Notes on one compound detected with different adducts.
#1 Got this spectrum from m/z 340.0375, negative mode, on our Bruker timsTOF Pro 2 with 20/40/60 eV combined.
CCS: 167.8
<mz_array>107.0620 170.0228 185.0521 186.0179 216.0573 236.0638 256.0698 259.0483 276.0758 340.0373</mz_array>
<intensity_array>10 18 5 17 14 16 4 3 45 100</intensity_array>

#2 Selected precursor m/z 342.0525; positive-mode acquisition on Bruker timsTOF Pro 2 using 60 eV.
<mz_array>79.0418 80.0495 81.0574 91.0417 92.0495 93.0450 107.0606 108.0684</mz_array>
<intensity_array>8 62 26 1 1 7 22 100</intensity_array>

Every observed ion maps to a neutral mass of 341.0448 from 340.0375 as [M-H]-, 341.0452 from 342.0525 as [M+H]+.
Question: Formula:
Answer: C14H10F3N3O2S
Question: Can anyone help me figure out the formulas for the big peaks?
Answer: from the [M+H]+ precursor, 108.0684 C6H8N2+; 107.0606 C6H7N2+; 93.0450 C5H5N2+; 80.0495 C5H6N+; 79.0418 C5H5N+
Question: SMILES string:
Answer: Cc1cnccc1NS(=O)(=O)c1ccc(C#N)c(C(F)(F)F)c1
Question: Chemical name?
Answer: 4-cyano-N-(3-methylpyridin-4-yl)-3-(trifluoromethyl)benzene-1-sulfonamide
